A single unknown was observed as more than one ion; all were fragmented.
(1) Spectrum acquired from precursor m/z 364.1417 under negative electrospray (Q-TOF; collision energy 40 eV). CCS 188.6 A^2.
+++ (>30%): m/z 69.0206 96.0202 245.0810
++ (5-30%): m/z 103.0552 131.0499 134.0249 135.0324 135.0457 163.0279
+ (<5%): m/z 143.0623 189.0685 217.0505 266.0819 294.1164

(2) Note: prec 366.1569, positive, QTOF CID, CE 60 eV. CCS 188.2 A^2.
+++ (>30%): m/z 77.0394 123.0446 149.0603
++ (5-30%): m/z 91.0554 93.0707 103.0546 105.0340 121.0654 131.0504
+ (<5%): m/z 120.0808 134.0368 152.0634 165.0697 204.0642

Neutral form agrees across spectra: 365.1490 from 364.1417 as [M-H]-, 365.1496 from 366.1569 as [M+H]+.
{"formula": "C19H19N5O3", "fragments": "from the [M+H]+ precursor, 149.0603 C9H9O2+, 123.0446 C7H7O2+, 121.0654 C8H9O+, 105.0340 C7H5O+, 77.0394 C6H5+", "smiles": "O=C(NCc1ccc2c(c1)OCCO2)C(Cc1ccccc1)n1cnnn1"}
